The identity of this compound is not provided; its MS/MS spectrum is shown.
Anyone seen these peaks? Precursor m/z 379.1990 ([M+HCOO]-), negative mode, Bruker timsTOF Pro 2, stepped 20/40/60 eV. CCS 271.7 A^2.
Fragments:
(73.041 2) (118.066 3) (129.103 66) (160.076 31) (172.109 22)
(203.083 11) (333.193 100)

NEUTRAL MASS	334.2005
FRAGMENTS	333.193 C17H25N4O3-, 203.083 C11H11N2O2-, 172.109 C7H14N3O2-, 160.076 C10H10NO-, 129.103 C6H13N2O-
FORMULA	C17H26N4O3
RDBE	7
SMILES	CC(=O)Nc1ccc(CCNC(=O)NCC(=O)NC(C)(C)C)cc1
NAME	N-tert-butyl-2-({[2-(4-acetamidophenyl)ethyl]carbamoyl}amino)acetamide
